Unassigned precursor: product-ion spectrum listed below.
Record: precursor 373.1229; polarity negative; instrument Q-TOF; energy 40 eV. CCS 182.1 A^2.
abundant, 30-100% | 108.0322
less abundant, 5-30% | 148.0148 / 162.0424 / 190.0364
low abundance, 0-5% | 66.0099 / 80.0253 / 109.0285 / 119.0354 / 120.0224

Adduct [M-H]- -> M = 373.1229 + 1.0073 = 374.1302 Da
115 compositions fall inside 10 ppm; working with C17H16F2N6O2 (-0.3 ppm; RDBE 12).
Identify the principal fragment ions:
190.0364 C7H4N5O2-, loss of C10H11F2N
162.0424 C6H4N5O-, loss of C11H11F2NO
These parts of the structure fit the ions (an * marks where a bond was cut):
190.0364 *C(=O)CCc1nc(-c2nnc[nH]2)no1
162.0424 *CCc1nc(-c2nnc[nH]2)no1
Output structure O=C(CCc1nc(-c2nnc[nH]2)no1)N1CCC(c2c(F)cccc2F)C1, formula C17H16F2N6O2.
